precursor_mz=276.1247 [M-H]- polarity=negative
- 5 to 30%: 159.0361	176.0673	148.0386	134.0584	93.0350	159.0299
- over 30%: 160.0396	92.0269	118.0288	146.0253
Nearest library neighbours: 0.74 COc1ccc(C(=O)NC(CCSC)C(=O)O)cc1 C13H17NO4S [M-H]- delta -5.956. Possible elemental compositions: C8H19N7O2S (-0.4 ppm), C15H19NO4 (+2.1 ppm), C13H16FN5O (-6.9 ppm), C6H18F3N7S (+8.4 ppm); 15 CHNOPSFCl formulas within 10 ppm. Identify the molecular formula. C15H19NO4. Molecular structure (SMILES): CC(C(=O)O)N(C)C(=O)c1ccc(OCC2CC2)cc1. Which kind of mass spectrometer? Bruker timsTOF Pro 2. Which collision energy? 60 eV. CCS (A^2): 177.5.
